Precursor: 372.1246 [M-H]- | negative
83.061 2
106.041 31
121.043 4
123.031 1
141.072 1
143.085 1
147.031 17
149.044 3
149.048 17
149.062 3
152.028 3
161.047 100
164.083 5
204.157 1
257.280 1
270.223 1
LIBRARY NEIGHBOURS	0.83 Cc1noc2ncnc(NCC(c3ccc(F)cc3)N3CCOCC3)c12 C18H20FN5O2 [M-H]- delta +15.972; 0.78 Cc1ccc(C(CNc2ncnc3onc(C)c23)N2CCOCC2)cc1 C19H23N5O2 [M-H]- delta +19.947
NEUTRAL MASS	373.1306
FORMULA	C18H20ClN5O2
FRAGMENTS	161.047 C7H5N4O-; 152.028 C8H7ClN-; 147.031 C6H3N4O-; 106.041 C5H4N3-
RDBE	11
SMILES	Cc1noc2ncnc(NCC(c3cccc(Cl)c3)N3CCOCC3)c12
NAME	N-[2-(3-chlorophenyl)-2-(morpholin-4-yl)ethyl]-3-methyl-[1,2]oxazolo[5,4-d]pyrimidin-4-amine
INSTRUMENT	Bruker timsTOF Pro 2
COLLISION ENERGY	60 eV
CCS	196.1
